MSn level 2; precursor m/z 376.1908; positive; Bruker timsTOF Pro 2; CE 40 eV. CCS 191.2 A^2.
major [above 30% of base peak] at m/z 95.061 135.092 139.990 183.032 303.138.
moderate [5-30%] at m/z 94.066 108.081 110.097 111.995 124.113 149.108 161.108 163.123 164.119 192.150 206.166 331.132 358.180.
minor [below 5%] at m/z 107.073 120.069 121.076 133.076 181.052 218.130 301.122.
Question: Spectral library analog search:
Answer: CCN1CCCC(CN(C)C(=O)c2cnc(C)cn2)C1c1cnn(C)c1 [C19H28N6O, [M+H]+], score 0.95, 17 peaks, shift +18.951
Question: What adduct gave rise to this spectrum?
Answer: [M+H]+
Question: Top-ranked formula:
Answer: C19H26ClN5O
Question: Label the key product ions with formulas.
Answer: 303.138 C16H20ClN4+, 183.032 C8H8ClN2O+, 139.990 C6H3ClNO+, 135.092 C8H11N2+, 95.061 C5H7N2+
Question: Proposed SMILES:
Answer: CCN1CCCC(CN(C)C(=O)c2ccc(Cl)cn2)C1c1cnn(C)c1
